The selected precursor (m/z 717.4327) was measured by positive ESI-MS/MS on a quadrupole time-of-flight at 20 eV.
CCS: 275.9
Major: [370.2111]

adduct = [2M+Na]+
neutral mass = 347.2209
formula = C19H29N3O3
fragments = 370.2111 C19H29N3NaO3+
rdbe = 7
